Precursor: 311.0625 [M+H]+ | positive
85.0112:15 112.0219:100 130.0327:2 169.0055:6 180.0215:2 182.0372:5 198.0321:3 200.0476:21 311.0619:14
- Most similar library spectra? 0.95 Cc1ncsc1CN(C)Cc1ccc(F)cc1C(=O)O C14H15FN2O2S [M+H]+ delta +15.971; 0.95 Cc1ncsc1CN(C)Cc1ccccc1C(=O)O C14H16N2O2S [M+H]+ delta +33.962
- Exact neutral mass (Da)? 310.0543
- Assigned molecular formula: C14H15ClN2O2S
- Composition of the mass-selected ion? C14H16ClN2O2S+
- Write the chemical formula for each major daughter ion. 200.0476 C9H11ClNO2+; 182.0372 C9H9ClNO+; 169.0055 C8H6ClO2+; 112.0219 C5H6NS+
- SMILES: Cc1ncsc1CN(C)Cc1c(Cl)cccc1C(=O)O
- Which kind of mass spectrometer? Bruker timsTOF Pro 2
- Collision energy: 20/40/60 eV combined
- CCS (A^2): 164.6
